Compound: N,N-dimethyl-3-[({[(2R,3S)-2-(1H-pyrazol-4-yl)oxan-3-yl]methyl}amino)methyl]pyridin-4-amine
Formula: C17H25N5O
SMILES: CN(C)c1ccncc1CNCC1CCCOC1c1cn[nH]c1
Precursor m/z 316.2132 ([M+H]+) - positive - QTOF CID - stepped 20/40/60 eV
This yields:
92.0497 5; 107.0606 6; 108.0679 2; 119.0606 3; 123.0921 18; 135.0922 100; 137.1052 2; 287.1880 2; 316.2140 12
